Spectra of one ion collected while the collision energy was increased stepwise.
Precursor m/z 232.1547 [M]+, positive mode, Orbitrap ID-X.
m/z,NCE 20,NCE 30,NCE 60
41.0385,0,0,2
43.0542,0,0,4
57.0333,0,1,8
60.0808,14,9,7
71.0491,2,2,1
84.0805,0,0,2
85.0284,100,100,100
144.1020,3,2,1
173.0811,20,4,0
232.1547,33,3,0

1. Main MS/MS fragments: 173.0811 C8H13O4+; 85.0284 C4H5O2+; 60.0808 C3H10N+
2. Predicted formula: C11H22NO4+
3. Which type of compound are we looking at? Fatty Acyls / Fatty acid esters
4. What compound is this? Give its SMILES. CCCC(=O)OC(CC(=O)O)C[N+](C)(C)C
5. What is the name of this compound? O-Butanoylcarnitine
